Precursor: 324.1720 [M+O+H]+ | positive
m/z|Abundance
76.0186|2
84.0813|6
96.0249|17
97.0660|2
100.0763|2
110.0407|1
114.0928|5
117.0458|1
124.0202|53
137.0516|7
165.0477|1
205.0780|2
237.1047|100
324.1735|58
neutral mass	307.1696
formula	C16H22FN3O2
fragments	237.1047 C12H14FN2O2+; 137.0516 C7H6FN2+; 124.0202 C6H3FNO+; 96.0249 C5H3FN+; 84.0813 C5H10N+
smiles	COC1CC(CN2CCCC2)N(C(=O)c2ccncc2F)C1
instrument	Bruker timsTOF Pro 2
collision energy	stepped 20/40/60 eV
ccs	171.7
